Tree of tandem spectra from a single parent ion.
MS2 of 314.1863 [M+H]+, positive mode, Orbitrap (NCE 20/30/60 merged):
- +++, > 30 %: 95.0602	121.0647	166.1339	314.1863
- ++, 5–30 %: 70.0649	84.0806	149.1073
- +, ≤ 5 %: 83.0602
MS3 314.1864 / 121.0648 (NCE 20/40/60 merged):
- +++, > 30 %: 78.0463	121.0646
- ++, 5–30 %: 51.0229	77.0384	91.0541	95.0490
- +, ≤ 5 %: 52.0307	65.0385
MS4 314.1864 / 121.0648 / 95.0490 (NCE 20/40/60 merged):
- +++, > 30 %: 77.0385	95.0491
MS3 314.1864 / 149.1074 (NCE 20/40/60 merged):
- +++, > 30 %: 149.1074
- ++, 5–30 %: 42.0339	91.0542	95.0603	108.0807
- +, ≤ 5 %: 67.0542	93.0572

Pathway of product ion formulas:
C18H24N3O2+, minus C10H15N3O gives C8H9O+, minus C2H2 gives C6H7O+
C18H24N3O2+, minus C9H11NO2 gives C9H13N2+
1. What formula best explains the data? C18H23N3O2
2. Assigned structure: COc1ccc(CC(=O)N2CCCC(c3cnn(C)c3)C2)cc1
